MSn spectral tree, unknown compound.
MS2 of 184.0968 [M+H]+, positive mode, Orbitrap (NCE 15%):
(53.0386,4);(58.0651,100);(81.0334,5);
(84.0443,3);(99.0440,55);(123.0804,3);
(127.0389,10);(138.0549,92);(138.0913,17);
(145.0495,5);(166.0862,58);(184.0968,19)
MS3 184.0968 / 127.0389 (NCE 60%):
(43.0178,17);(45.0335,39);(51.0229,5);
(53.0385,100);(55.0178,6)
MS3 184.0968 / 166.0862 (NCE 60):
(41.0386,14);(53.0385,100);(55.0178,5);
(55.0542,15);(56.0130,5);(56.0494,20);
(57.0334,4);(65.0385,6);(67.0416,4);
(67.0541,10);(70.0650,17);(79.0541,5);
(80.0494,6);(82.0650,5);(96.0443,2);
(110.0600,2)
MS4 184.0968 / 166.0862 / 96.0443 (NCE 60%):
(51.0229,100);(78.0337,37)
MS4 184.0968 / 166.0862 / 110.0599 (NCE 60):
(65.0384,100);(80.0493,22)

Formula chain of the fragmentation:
C9H14NO3+, minus C3H7N gives C6H7O3+
C9H14NO3+, minus H2O gives C9H12NO2+, minus C4H6O gives C5H6NO+
C9H14NO3+, minus H2O gives C9H12NO2+, minus C3H4O gives C6H8NO+
Give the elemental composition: C9H13NO3
2D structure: O=C(O)C1(C(=O)NC2CC2)CCC1
Assigned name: 1-(cyclopropylcarbamoyl)cyclobutane-1-carboxylic acid
